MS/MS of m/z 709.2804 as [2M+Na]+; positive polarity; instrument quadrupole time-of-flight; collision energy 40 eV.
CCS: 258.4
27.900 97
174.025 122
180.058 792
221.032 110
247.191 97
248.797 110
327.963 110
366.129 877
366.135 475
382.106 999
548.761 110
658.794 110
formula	C17H18FN5O2
smiles	Cc1nc(C2(NC(=O)c3cc(F)cc4[nH]cnc34)CCCCC2)no1
